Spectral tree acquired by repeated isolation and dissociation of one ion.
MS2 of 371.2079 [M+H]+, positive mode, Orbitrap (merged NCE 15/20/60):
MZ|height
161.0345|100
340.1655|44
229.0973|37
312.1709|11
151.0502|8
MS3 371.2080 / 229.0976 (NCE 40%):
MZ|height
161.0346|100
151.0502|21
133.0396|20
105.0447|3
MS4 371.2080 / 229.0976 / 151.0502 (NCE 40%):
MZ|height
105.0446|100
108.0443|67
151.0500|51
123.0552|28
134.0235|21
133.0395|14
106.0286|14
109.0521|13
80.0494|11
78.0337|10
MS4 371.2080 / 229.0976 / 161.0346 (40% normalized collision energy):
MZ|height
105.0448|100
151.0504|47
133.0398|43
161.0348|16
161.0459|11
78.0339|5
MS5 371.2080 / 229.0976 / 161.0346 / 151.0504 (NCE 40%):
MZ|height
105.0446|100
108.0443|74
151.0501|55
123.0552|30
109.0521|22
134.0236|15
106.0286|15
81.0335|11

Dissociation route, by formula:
C20H27N4O3+, minus C7H14N2O gives C13H13N2O2+, minus C6H6 gives C7H7N2O2+
C20H27N4O3+, minus C7H14N2O gives C13H13N2O2+, minus C5H8 gives C8H5N2O2+
FORMULA: C20H26N4O3
SMILES: CNC(=O)C1CCCCN1C(=O)c1ccc2c(c1)[nH]c(=O)n2C1CCCC1
